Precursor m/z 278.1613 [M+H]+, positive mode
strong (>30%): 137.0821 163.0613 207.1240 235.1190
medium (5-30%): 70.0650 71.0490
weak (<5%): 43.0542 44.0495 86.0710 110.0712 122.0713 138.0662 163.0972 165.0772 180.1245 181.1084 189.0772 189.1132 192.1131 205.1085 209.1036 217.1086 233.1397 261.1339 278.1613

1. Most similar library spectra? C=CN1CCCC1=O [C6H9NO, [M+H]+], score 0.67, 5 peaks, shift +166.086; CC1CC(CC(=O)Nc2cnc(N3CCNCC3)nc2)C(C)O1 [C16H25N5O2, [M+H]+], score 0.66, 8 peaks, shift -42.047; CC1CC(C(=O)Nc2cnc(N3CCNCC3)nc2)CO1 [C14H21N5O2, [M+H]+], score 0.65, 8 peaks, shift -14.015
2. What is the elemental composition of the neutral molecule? C13H19N5O2
3. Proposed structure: O=C(Nc1cnc(N2CCNCC2)nc1)C1CCCO1
4. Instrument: Orbitrap ID-X
5. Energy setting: NCE 45
